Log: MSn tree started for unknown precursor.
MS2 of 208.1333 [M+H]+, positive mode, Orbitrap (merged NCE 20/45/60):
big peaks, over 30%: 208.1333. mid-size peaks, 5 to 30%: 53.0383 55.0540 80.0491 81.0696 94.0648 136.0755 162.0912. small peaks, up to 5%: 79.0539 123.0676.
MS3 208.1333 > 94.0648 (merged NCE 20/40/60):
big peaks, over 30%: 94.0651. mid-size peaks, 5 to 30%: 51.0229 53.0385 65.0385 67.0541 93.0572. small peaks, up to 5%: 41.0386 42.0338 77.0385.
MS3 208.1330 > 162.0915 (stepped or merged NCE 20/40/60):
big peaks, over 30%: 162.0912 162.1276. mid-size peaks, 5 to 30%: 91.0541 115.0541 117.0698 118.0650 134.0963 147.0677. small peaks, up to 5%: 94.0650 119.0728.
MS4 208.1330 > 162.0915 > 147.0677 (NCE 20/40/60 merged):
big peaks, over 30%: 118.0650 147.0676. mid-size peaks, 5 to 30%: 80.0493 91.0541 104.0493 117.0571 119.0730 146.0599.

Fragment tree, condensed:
C12H18NO2+ -(C6H10O2)-> C6H8N+
C12H18NO2+ -(C2H6O)-> C10H12NO+ -(CH3)-> C9H9NO+
FORMULA	C12H17NO2
NAME	Ciclopirox
SMILES	Cc1cc(C2CCCCC2)n(O)c(=O)c1
